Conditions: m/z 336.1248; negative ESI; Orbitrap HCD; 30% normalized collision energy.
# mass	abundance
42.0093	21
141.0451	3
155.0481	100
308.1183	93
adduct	[M-H]-
formula	C21H15N5
smiles	c1ccc(-c2ccc(-n3nnnc3-c3c[nH]c4ccccc34)cc2)cc1
